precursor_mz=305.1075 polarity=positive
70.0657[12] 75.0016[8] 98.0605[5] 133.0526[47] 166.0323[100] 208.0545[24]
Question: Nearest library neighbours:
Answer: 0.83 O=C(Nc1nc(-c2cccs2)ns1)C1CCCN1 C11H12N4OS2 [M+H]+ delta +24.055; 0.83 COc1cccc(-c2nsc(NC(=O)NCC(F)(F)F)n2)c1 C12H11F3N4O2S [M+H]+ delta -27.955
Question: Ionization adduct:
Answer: [M+H]+
Question: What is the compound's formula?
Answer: C14H16N4O2S
Question: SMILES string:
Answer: COc1ccc(-c2nsc(NC(=O)CNC3CC3)n2)cc1
Question: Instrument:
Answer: Bruker timsTOF Pro 2
Question: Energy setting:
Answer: 40 eV
Question: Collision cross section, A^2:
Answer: 176.8
